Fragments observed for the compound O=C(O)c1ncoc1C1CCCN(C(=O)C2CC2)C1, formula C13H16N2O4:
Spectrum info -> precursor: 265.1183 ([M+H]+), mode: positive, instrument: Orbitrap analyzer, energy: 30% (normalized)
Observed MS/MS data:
below 5%:
41.0387 [C3H5+]	70.0651 [C4H8N+]	81.0698	193.1336 [C11H17N2O+]
5-30%:
108.0807 [C7H10N+]	125.1073 [C7H13N2+]	137.0710 [C7H9N2O+]	179.0816 [C9H11N2O2+]	197.0921 [C9H13N2O3+]	221.1286 [C12H17N2O2+]
above 30% of base peak:
69.0334 [C4H5O+]	153.1022 [C8H13N2O+]
